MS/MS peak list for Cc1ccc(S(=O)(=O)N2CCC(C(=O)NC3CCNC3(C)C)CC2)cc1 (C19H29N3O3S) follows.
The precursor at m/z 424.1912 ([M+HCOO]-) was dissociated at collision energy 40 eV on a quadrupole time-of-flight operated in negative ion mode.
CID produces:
High: 155.0172	170.0282	378.1852. Low: 238.0904.
Ion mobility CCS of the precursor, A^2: 201.2
